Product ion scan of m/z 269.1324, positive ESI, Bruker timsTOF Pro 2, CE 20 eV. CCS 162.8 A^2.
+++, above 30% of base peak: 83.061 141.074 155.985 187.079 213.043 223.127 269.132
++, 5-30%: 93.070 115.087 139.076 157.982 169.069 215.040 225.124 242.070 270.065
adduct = [M+H]+
formula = C13H20N2O2S
rdbe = 5
smiles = CSCC1CCC(C(=O)O)(n2cc(C)cn2)CC1
